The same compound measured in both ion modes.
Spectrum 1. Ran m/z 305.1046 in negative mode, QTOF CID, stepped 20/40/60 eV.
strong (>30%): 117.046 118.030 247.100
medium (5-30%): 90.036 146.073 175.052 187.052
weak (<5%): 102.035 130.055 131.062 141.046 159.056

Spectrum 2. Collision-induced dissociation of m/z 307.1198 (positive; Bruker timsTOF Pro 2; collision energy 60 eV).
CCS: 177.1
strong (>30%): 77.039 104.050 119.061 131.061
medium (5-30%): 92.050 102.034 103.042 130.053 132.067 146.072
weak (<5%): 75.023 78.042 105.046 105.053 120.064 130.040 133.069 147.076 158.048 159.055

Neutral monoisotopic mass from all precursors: 306.1119 from 305.1046 as [M-H]-; 306.1125 from 307.1198 as [M+H]+.
- Chemical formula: C17H14N4O2
- MS2 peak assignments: from the [M-H]- precursor, 187.052 C10H7N2O2-, 175.052 C9H7N2O2-, 118.030 C7H4NO-, 117.046 C7H5N2-, 90.036 C6H4N-
- Canonical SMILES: N#Cc1ccc(OCC(=O)NCc2nc3ccccc3[nH]2)cc1
